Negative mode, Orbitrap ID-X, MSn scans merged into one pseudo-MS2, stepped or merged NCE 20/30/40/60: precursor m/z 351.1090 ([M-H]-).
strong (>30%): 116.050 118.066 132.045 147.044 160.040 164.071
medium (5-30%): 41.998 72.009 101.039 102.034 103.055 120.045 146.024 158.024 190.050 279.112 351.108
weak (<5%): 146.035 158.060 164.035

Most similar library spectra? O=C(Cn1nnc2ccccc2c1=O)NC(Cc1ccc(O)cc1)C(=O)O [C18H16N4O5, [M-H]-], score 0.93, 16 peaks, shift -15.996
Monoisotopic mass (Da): 352.1172
Q: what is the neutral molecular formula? C18H16N4O4
Product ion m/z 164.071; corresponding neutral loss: C9H5N3O2
Anyone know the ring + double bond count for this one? 13
Substructure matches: carboxylic acid; amide; benzene ring
Write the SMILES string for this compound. O=C(Cn1nnc2ccccc2c1=O)NC(Cc1ccccc1)C(=O)O
